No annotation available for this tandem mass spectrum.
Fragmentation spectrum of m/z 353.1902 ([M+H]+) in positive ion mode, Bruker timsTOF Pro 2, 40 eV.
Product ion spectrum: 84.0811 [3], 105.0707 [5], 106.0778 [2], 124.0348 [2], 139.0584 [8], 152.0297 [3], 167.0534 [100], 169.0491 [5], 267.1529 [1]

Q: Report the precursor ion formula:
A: C18H29N2O3S+
Q: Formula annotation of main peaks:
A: 167.0534 C9H11OS+; 152.0297 C8H8OS+; 139.0584 C8H11S+
Q: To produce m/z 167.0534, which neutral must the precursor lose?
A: C9H18N2O2
Q: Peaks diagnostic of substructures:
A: 84.0811 = tetrahydropyridinium (piperidine type)
Q: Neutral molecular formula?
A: C18H28N2O3S
Q: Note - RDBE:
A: 6
Q: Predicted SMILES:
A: C(=O)(CCOC)N1CCC(NC(=O)c2ccc(C(C)(C)C)s2)CC1
